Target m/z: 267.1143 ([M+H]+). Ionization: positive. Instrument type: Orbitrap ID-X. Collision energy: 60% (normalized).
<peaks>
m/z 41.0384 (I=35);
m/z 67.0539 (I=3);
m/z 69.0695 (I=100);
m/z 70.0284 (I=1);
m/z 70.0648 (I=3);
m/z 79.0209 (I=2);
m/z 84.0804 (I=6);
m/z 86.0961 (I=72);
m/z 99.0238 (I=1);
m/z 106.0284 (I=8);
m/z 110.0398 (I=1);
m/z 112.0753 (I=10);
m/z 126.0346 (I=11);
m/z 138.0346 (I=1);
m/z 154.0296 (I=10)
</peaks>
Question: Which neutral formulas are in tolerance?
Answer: C13H15FN2O3 (+1.3 ppm), C10H16F2N2O4 (-3.0 ppm), C11H20FO4P (-4.9 ppm); 10 CHNOPSFCl formulas within 5 ppm
Question: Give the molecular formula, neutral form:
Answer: C13H15FN2O3
Question: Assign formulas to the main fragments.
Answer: 86.0961 C5H12N+, 69.0695 C5H9+, 41.0384 C3H5+
Question: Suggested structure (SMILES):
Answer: O=C(O)c1ccc(NC(=O)N2CCCCC2)c(F)c1
